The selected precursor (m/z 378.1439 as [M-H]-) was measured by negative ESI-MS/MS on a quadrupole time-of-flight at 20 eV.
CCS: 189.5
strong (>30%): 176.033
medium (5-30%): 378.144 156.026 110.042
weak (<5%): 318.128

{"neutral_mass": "379.1508", "precursor_ion": "C19H19F3N3O2-", "fragments": "176.033 C7H5F3NO-, 156.026 C7H4F2NO-", "formula": "C19H20F3N3O2", "rdbe": "10", "groups": "amide, tertiary amine, benzene ring, pyridine, trifluoromethyl", "smiles": "O=C(Cn1cc(C(F)(F)F)ccc1=O)NCCN1CCc2ccccc2C1"}
